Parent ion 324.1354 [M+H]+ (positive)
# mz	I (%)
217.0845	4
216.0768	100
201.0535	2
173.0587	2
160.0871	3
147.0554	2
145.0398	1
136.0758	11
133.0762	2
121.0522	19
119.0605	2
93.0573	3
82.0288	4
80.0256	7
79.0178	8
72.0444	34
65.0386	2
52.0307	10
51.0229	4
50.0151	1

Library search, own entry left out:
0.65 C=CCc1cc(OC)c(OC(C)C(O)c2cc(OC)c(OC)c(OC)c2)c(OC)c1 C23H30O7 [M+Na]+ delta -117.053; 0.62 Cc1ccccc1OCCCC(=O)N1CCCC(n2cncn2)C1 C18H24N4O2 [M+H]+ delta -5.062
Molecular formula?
C18H17N3O3
Top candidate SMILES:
Cc1ccccc1OCc1ccc(-c2nc(C#N)c(N(C)C)o2)o1
Instrument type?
Orbitrap ID-X, MSn scans merged into one pseudo-MS2
CE:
stepped or merged NCE 15/20/40/60
